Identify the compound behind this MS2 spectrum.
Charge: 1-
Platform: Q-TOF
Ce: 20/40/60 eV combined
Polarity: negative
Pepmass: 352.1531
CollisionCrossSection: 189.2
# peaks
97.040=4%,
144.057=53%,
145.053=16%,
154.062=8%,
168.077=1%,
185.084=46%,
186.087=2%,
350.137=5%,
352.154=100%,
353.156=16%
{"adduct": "[M-H]-", "formula": "C17H19N7O2", "smiles": "Cn1c(N2CCC(Nc3ccc4nccnc4n3)C2)cc(=O)n(C)c1=O"}
